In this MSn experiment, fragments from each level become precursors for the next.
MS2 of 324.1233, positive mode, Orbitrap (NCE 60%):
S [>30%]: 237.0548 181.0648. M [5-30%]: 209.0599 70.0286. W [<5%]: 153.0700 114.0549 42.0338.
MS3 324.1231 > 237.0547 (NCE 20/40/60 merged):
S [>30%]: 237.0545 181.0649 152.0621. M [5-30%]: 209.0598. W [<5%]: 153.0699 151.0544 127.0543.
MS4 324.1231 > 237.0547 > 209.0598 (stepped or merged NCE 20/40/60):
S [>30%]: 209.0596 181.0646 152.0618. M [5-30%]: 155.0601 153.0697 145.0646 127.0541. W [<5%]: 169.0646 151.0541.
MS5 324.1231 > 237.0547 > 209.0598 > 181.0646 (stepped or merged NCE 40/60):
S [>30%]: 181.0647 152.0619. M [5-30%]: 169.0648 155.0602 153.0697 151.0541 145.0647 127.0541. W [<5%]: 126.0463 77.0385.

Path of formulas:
C19H18NO4+ -(C4H9NO)-> C15H9O3+ -(CO)-> C14H9O2+ -(CO)-> C13H9O+
{"adduct": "[M+H]+", "formula": "C19H17NO4", "class": "Phenylpropanoids and polyketides > 2-arylbenzofuran flavonoids", "smiles": "c1(O)ccc2oc(-c3ccccc3)c(C(=O)N3CCOCC3)c2c1"}
